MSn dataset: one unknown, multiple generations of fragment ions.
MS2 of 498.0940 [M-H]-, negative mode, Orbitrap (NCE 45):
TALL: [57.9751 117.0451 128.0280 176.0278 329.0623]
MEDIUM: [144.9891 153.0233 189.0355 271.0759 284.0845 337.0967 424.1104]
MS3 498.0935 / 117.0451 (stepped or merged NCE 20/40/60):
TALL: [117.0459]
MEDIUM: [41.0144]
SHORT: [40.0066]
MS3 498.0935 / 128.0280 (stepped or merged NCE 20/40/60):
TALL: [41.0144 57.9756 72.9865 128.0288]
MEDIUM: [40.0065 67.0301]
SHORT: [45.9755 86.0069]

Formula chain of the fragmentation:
C22H21ClN7OS2-, minus C16H14N6OS2 gives C6H7ClN-
Formula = C22H22ClN7OS2
Smiles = CCc1nnc(NC(=O)CSc2nnc(CNc3ccc(C)c(Cl)c3)n2-c2ccccc2)s1
